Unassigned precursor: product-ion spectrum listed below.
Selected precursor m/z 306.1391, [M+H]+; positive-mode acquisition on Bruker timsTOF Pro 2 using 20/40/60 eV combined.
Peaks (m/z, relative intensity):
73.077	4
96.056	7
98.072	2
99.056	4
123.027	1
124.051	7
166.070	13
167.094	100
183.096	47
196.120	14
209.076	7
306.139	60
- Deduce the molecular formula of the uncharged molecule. C14H19N5OS
- 2D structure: Cn1cc(NC(=O)NCCN2CCc3sccc3C2)cn1
